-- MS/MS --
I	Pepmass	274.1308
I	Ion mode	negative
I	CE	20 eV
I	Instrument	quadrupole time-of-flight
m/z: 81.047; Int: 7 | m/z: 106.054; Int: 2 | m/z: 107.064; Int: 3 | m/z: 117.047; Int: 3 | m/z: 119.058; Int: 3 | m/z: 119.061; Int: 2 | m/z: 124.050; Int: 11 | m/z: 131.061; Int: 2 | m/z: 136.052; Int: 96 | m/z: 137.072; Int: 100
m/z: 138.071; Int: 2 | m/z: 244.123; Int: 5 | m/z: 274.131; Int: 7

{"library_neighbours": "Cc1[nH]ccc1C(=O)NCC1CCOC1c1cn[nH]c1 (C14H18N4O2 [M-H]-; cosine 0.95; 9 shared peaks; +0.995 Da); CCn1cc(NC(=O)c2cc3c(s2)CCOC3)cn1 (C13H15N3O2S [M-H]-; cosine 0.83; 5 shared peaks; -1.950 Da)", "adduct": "[M-H]-", "candidate_formulas": "C13H17N5O2 (-0.5 ppm), C12H21NO6 (+4.3 ppm), C10H18FN5O3 (-4.7 ppm), C12H22ClN3O2 (-7.2 ppm); 13 CHNOPSFCl formulas within 10 ppm", "formula": "C13H17N5O2", "fragments": "244.123 C12H14N5O-, 137.072 C7H9N2O-, 136.052 C6H6N3O-, 107.064 C6H7N2-, 81.047 C4H5N2-", "rdbe": "8", "smiles": "c1[nH]ncc1C1OCCC1CNC(=O)c1cn[nH]c1C"}
